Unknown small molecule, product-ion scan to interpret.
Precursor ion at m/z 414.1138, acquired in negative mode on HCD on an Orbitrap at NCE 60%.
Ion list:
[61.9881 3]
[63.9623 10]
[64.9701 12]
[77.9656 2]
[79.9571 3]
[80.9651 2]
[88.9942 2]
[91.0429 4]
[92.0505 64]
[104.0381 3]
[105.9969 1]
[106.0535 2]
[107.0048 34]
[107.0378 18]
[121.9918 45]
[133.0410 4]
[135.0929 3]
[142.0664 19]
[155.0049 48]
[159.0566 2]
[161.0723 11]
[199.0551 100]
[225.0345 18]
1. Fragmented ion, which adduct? [M+HCOO]-
2. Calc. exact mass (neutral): 369.1147
3. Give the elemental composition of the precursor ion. C20H20N3O5S-
4. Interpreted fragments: 155.0049 C6H5NO2S-; 107.0048 C2H5NO2S-; 92.0505 C6H6N-
5. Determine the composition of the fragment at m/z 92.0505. C6H6N-
6. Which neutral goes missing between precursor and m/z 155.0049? C14H15N2O3
7. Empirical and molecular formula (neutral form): C19H19N3O3S
8. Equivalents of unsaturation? 12
9. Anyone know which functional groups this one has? sulfonamide; urea; benzene ring
10. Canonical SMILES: CCNS(=O)(=O)c1ccc(NC(=O)Nc2cccc3ccccc23)cc1
